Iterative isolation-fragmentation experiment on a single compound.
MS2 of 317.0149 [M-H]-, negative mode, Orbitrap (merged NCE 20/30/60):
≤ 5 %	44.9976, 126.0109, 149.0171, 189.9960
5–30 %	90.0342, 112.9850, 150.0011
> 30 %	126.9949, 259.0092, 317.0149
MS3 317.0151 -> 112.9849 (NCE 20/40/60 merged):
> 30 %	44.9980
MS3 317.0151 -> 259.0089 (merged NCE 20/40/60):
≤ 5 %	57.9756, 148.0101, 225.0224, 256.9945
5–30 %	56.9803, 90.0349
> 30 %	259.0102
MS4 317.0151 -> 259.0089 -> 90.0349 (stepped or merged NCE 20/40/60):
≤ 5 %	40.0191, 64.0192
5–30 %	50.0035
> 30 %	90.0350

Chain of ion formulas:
C15H10ClN2O2S- -(C2H2O2)-> C13H8ClN2S-
Question: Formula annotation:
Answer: C15H11ClN2O2S
Question: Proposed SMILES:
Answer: O=C(COc1ccc(Cl)cc1)Nc1ccc2ncsc2c1
